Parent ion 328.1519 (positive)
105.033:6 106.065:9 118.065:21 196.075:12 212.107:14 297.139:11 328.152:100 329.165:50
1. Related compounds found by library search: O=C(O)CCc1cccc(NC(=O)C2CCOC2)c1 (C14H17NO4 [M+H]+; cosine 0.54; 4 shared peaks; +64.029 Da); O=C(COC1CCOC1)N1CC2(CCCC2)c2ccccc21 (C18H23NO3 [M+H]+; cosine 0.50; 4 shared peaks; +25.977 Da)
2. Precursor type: [M+Na]+
3. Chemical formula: C17H23NO4
4. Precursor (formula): C17H23NNaO4+
5. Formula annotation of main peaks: 212.107 C14H14NO+, 118.065 C8H8N+, 106.065 C7H8N+
6. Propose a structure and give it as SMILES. COC(=O)C(NC(=O)OCc1ccccc1)C1CCCCC1
7. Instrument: Orbitrap ID-X
8. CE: NCE 20/30/60 merged
